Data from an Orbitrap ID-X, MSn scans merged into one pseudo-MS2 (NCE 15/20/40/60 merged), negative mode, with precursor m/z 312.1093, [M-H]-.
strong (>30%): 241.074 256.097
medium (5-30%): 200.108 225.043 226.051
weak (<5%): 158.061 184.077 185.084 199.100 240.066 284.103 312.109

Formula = C15H15N5O3
Fragments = 226.051 C13H8NO3-, 200.108 C13H14NO-, 184.077 C12H10NO-
Smiles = c1c(C(C)C)ccc2c1c(O)c(C(=O)c1nn[nH]n1)c(=O)n2C
